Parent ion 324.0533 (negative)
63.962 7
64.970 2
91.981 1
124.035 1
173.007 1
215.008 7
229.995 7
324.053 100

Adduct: [M-H]-
Formula: C15H16FNO2S2
Precursor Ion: C15H15FNO2S2-
Groups: sulfonamide; benzene ring; thiophene; aryl fluoride
Smiles: O=S(=O)(Cc1ccc(F)cc1)NCC1(c2cccs2)CC1
Instrument: Orbitrap ID-X
Collision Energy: NCE 20%
